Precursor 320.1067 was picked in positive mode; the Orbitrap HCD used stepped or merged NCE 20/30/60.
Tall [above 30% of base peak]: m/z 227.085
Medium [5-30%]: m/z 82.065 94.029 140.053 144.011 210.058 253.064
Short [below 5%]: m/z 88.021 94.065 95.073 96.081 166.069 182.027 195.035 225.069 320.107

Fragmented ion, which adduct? [M+H]+
Formula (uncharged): C15H17N3O3S
Library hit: 4-methyl-2-[1-(1H-pyrrole-2-carbonyl)piperidin-4-yl]-1,3-thiazole-5-carboxylic acid
Structure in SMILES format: s1c(C2CCN(C(=O)c3ccc[nH]3)CC2)nc(C)c1C(=O)O
